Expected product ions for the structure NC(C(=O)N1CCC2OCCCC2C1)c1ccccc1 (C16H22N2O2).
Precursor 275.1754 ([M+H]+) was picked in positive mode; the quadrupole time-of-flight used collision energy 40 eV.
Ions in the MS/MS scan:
m/z = 77.0392; intensity = 2.1
m/z = 79.0544; intensity = 13.5
m/z = 91.0543; intensity = 100.0
m/z = 106.0654; intensity = 56.7
m/z = 111.0804; intensity = 14.2
m/z = 120.0809; intensity = 46.4
m/z = 140.1075; intensity = 7.0
m/z = 142.1228; intensity = 21.0
m/z = 230.1543; intensity = 25.5
